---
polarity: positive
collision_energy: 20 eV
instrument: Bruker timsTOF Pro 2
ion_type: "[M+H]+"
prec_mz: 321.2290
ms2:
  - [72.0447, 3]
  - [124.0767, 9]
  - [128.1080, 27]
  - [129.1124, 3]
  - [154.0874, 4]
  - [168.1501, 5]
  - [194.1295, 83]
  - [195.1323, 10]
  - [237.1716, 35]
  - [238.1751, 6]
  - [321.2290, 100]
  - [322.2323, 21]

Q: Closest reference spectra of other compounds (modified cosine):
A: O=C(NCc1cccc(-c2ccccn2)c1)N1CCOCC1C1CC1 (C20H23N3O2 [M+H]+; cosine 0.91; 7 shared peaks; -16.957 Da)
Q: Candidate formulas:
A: C17H28N4O2 (+1.6 ppm), C14H29FN4O3 (-2.0 ppm), C16H33ClN2O2 (-4.2 ppm); 14 CHNOPSFCl formulas within 10 ppm
Q: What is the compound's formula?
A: C17H28N4O2
Q: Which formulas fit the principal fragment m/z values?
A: 237.1716 C12H21N4O+, 194.1295 C10H16N3O+, 168.1501 C9H18N3+, 128.1080 C7H14NO+, 124.0767 C7H10NO+
Q: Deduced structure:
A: Cc1nn(C)c(C)c1CCCNC(=O)N1CCOCC1C1CC1
